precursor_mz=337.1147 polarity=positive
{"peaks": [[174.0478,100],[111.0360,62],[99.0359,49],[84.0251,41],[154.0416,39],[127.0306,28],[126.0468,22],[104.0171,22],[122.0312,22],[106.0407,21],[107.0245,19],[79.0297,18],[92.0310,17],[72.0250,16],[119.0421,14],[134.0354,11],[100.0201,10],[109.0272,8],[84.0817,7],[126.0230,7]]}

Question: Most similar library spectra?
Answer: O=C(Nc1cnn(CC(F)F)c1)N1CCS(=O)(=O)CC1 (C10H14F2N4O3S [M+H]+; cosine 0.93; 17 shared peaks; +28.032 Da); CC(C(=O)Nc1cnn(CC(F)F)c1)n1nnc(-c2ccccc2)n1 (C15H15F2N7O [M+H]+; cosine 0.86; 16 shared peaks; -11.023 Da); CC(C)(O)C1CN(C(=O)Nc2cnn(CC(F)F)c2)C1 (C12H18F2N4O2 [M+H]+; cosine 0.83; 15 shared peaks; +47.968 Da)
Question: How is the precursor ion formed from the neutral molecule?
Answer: [M+H]+
Question: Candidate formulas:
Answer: C12H18F2N4O3S (+2.0 ppm), C22H18ClF (-2.0 ppm), C17H15F3N2O2 (-3.4 ppm), C12H15F3N4O4 (+8.6 ppm), C10H17F5N4OS (+9.2 ppm); 83 CHNOPSFCl formulas within 10 ppm
Question: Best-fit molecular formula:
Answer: C12H18F2N4O3S
Question: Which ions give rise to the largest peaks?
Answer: 174.0478 C6H6F2N3O+; 154.0416 C6H5FN3O+; 134.0354 C6H4N3O+; 126.0468 C5H5FN3+; 107.0245 C5H3N2O+; 104.0171 C3H6NOS+; 84.0817 C5H10N+
Question: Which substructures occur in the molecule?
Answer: sulfone, urea, pyrazole
Question: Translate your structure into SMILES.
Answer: CC1CCN(C(=O)Nc2cnn(CC(F)F)c2)CCS1(=O)=O
Question: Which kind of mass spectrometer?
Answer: Bruker timsTOF Pro 2
Question: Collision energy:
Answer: 60 eV
Question: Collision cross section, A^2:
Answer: 177.9
